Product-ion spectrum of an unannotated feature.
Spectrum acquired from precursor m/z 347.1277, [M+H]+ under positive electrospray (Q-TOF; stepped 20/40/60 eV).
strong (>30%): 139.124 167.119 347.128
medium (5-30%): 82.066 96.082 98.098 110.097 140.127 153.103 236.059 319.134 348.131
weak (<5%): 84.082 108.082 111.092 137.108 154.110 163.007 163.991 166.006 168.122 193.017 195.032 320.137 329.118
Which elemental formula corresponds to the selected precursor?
C17H20ClN4O2+
Label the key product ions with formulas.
319.134 C16H20ClN4O+; 167.119 C9H15N2O+; 139.124 C8H15N2+
Give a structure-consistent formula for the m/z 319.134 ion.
C16H20ClN4O+
What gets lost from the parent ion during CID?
CO (carbon monoxide) to 319.134
Which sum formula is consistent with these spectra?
C17H19ClN4O2
What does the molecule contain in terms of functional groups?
lactam; tertiary amine; benzene ring; piperidine; piperazine; pyrimidine; aryl chloride
Annotated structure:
c1cc(Cl)cc2c(=O)[nH]c(CN3CC(=O)N4CCCCC4C3)nc12
Compound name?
6-chloro-2-({4-oxo-octahydro-1H-pyrido[1,2-a]pyrazin-2-yl}methyl)-3,4-dihydroquinazolin-4-one
